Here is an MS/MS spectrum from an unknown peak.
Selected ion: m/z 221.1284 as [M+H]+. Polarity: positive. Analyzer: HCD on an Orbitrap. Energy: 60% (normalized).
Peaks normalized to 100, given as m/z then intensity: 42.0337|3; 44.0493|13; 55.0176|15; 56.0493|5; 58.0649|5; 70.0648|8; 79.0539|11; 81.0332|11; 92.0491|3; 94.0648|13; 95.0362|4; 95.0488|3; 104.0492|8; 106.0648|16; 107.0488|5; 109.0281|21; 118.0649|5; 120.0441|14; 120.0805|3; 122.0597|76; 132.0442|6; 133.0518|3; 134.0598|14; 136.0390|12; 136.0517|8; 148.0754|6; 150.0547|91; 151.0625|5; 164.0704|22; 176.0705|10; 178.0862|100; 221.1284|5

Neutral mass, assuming [M+H]+: 221.1284 - 1.0073 = 220.1211 Da.
2 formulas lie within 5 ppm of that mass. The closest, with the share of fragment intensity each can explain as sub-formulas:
C12H16N2O2 -0.2 ppm, 100%
C7H17ClN6 +3.6 ppm, 7%
m/z 81.0332 is explained by C12H16N2O2 as C5H5O+; no subformula of C7H17ClN6 matches it.
Of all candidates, C12H16N2O2 explains the product ions best (-0.2 ppm, RDBE 6).
Peak-by-peak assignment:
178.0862 C10H12NO2+, loss of C2H5N
164.0704 C9H10NO2+, loss of C3H7N
150.0547 C8H8NO2+, loss of C4H9N
134.0598 C8H8NO+, loss of C4H9NO
122.0597 C7H8NO+, loss of C5H9NO
120.0441 C7H6NO+, loss of C5H11NO
109.0281 C6H5O2+, loss of C6H12N2
106.0648 C7H8N+, loss of C5H9NO2
94.0648 C6H8N+, loss of C6H9NO2
Q: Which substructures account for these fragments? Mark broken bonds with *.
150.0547 *N(*)c1cccc2c1OCCO2
Pretty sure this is Eltoprazine, C12H16N2O2, SMILES c1cc2c(c(N3CCNCC3)c1)OCCO2.
